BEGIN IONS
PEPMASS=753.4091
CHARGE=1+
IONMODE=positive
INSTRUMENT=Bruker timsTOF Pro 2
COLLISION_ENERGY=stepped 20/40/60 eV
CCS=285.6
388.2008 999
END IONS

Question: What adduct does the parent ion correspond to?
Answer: [2M+Na]+
Question: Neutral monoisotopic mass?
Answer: 365.2103
Question: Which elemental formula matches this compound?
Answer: C22H27N3O2
